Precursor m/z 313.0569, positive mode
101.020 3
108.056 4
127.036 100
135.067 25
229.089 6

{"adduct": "[M+H]+", "candidate_formulas": "C14H8N4O5 (+0.5 ppm), C12H10F2N4O2S (+1.2 ppm), C16H15Cl2FO (+3.9 ppm), C12H15F3O2S2 (+9.8 ppm); 80 CHNOPSFCl formulas within 10 ppm", "formula": "C12H10F2N4O2S", "fragments": "127.036 C7H5F2+, 108.056 C5H6N3+", "groups": "nitrile, sulfonamide, benzene ring, pyrazole, aryl fluoride", "smiles": "Cc1n[nH]c(NS(=O)(=O)Cc2ccc(F)cc2F)c1C#N", "instrument": "Bruker timsTOF Pro 2", "collision_energy": "40 eV", "ccs": "164.3"}
